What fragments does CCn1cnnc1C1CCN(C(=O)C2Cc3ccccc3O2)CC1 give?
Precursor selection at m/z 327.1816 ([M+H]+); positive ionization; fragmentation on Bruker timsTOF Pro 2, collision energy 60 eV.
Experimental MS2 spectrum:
strong (>30%): 91.054 [C7H7+]
medium (5-30%): 164.119 [C9H14N3+] 136.087 [C7H10N3+] 131.050 [C9H7O+] 119.050 [C8H7O+] 108.056 [C5H6N3+] 98.071 [C4H8N3+] 82.065 [C5H8N+]
Collision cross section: 172.9
